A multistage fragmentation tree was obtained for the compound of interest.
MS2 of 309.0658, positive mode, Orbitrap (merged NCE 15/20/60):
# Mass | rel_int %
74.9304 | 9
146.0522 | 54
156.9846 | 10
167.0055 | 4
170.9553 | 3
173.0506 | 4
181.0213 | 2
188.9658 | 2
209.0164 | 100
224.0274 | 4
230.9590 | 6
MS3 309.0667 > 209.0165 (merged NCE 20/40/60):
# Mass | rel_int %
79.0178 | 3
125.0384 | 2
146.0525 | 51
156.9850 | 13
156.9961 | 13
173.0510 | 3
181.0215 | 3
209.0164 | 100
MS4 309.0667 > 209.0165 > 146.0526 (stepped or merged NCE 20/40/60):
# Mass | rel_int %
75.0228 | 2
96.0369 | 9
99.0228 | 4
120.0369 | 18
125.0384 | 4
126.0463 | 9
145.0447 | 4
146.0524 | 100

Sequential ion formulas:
C12H11ClFN6O+ -(CH4N6)-> C11H7ClFO+ -(CClO)-> C10H7F+
1. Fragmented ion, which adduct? [M+H]+
2. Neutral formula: C12H10ClFN6O
3. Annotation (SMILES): Nc1nnnn1NCc1ccc(-c2ccc(F)c(Cl)c2)o1
